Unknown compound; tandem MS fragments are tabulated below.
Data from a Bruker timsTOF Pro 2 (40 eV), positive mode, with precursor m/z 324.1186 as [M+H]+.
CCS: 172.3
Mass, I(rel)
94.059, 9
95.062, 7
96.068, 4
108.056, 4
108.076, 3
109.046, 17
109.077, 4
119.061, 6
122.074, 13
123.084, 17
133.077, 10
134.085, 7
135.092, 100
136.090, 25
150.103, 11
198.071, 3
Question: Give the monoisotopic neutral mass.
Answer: 323.1104
Question: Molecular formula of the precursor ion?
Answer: C15H19FN3O2S+
Question: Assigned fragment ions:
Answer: 109.046 C7H6F+, 96.068 C5H8N2+
Question: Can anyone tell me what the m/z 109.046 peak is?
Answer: C7H6F+
Question: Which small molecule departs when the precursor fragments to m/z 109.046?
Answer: C8H13N3O2S
Question: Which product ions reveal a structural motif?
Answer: 109.046 = fluorobenzyl
Question: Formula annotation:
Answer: C15H18FN3O2S
Question: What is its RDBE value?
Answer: 8
Question: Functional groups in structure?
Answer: sulfonamide; benzene ring; pyrazole; aryl fluoride
Question: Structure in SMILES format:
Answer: Cn1ncc2c1CCCC2NS(=O)(=O)Cc1ccccc1F
